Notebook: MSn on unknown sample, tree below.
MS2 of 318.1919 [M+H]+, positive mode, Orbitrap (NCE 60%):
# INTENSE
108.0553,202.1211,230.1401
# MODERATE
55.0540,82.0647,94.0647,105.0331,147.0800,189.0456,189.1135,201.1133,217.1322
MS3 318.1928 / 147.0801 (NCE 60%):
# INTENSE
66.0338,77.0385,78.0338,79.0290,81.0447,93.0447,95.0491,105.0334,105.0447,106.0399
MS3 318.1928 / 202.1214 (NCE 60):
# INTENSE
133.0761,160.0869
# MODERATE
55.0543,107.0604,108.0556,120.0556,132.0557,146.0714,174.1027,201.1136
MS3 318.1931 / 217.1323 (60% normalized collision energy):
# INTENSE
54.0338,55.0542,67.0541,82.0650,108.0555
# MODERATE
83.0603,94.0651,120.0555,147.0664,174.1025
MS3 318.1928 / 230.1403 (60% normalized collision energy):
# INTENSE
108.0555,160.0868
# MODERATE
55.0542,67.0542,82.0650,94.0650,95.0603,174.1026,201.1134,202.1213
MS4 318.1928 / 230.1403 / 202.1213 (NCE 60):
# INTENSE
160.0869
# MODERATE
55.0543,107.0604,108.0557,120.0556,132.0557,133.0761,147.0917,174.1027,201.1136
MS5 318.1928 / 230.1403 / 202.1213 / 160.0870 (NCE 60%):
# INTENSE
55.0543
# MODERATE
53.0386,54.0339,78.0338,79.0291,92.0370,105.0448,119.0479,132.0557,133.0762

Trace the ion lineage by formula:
C16H24N5O2+, minus C5H10NO2 gives C11H14N4+
C16H24N5O2+, minus C5H9O2 gives C11H15N5+
C16H24N5O2+, minus C4H8O2 gives C12H16N5+, minus CH2N gives C11H14N4+, minus C2H4N gives C9H10N3+
Formula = C16H23N5O2
Smiles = CC(C)OCC(=O)Nc1c(-c2cnn(C)c2)nc2n1CCCC2
